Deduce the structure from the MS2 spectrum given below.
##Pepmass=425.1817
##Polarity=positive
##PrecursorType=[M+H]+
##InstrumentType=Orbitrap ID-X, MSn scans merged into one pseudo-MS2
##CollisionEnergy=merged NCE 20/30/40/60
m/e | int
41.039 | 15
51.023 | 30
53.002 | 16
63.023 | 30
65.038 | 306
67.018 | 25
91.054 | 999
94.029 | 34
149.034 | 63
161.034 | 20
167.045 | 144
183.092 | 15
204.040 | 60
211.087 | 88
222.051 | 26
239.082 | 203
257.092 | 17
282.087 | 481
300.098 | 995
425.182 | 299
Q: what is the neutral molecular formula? C22H24N4O5
2D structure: COC(=O)C1CCN(C(=O)c2cn(C)c3c(=O)n(Cc4ccccc4)c(=O)[nH]c23)CC1
